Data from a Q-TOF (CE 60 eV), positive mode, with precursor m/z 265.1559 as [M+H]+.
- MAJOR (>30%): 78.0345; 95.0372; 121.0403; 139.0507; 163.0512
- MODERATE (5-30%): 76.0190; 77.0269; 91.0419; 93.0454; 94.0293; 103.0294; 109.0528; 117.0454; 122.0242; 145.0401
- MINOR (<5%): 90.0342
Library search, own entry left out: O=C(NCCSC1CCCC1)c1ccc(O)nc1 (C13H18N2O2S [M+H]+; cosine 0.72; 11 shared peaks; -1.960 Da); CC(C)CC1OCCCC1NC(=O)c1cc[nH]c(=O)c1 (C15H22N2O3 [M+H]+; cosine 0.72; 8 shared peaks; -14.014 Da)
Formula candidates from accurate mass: C12H25O4P (-1.6 ppm), C14H20N2O3 (+4.7 ppm), C9H21ClN6O (+7.9 ppm), C9H18F2N6O (-9.1 ppm); 12 CHNOPSFCl formulas within 10 ppm
Which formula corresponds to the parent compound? C14H20N2O3
Product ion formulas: 163.0512 C8H7N2O2+; 139.0507 C6H7N2O2+; 121.0403 C6H5N2O+; 109.0528 C6H7NO+; 95.0372 C5H5NO+; 94.0293 C5H4NO+; 93.0454 C5H5N2+; 78.0345 C5H4N+
Total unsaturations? 6
Which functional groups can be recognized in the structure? amide; pyridine
In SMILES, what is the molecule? CCOc1cc(C(=O)NC2COCC2(C)C)ccn1
Molecule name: N-(4,4-dimethyloxolan-3-yl)-2-ethoxypyridine-4-carboxamide
